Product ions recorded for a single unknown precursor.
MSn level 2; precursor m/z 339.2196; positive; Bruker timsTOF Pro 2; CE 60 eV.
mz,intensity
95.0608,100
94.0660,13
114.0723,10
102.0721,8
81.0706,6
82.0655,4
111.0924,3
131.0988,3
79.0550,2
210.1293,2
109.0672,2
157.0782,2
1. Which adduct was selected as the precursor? [M+H]+
2. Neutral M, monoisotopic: 338.2118
3. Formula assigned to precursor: C17H28FN4O2+
4. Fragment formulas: 114.0723 C6H9FN+; 102.0721 C5H9FN+; 95.0608 C5H7N2+
5. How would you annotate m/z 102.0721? C5H9FN+
6. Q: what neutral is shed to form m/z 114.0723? C11H19N3O2
7. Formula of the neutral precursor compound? C17H27FN4O2
8. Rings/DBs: 6
9. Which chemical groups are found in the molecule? amide, alcohol, tertiary amine, pyrrolidine, imidazole
10. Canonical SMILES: C(NC(=O)CC1(O)CCCC1)C1CC(F)CN1Cc1nccn1C
